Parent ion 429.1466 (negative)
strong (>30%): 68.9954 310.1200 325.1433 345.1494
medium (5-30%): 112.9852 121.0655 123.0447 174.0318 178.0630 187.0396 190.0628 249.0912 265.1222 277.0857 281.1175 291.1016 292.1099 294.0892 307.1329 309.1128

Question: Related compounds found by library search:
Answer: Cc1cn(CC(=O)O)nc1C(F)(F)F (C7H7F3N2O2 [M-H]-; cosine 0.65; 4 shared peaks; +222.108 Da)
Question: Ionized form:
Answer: [M+Cl]-
Question: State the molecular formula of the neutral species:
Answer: C21H27FO6
Question: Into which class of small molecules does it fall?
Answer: Hydroxysteroids
Question: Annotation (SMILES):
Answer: CC12C=CC(=O)C=C1CCC1C3CC(O)C(O)(C(=O)CO)C3(C)CC(O)C12F
Question: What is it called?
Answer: triamcinolone
Question: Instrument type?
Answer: Orbitrap ID-X
Question: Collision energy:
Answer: NCE 60
